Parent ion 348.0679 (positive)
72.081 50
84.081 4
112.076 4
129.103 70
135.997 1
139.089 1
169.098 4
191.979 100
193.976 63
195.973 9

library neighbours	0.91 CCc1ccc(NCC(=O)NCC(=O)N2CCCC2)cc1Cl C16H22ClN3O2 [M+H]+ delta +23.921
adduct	[M+H]+
candidate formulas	C14H16Cl2FN3O2 (+0.8 ppm), C10H17ClF2N3O4P (-2.0 ppm), C12H11F6NO4 (+4.0 ppm), C12H17F4NO2S2 (-8.8 ppm); 103 CHNOPSFCl formulas within 10 ppm
formula	C14H16Cl2FN3O2
precursor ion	C14H17Cl2FN3O2+
name	2-[(2,4-dichloro-6-fluorophenyl)amino]-N-[2-oxo-2-(pyrrolidin-1-yl)ethyl]acetamide
smiles	O=C(CNc1c(F)cc(Cl)cc1Cl)NCC(=O)N1CCCC1
instrument	Bruker timsTOF Pro 2
collision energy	40 eV
ccs	180.0
